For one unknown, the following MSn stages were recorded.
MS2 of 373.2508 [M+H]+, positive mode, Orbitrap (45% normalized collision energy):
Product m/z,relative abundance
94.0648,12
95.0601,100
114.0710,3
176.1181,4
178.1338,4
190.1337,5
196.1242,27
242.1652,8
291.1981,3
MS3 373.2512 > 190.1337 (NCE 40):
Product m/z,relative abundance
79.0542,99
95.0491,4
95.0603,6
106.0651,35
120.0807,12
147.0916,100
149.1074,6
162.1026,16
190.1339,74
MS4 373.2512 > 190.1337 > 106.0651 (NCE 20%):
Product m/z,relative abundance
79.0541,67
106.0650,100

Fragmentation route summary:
C20H30FN6+ -(C9H14FN3)-> C11H16N3+
formula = C20H29FN6
smiles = Cc1nc2c(c(N(C)CC3CC(F)CN3Cc3nccn3C)n1)CCCC2
